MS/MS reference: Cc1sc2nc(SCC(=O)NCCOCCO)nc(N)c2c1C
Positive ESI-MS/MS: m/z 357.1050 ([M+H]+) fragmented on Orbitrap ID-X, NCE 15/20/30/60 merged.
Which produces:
strong (>30%): 252.0256 165.0482
medium (5-30%): 224.0313 357.1045
weak (<5%): 138.0373
